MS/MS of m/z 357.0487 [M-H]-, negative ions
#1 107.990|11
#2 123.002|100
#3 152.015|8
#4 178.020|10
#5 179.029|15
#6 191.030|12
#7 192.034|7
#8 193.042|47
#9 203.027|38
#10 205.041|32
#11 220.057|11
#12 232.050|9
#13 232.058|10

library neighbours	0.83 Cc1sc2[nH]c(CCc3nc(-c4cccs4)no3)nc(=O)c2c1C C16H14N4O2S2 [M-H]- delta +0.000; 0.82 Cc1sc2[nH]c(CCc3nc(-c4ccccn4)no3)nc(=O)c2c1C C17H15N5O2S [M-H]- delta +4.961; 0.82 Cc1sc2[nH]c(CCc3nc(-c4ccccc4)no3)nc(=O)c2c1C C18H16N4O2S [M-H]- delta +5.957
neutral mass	358.0558
formula	C16H14N4O2S2
smiles	c1(C)sc2[nH]c(CCc3nc(-c4ccsc4)no3)nc(=O)c2c1C
instrument	Bruker timsTOF Pro 2
collision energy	60 eV
ccs	192.0
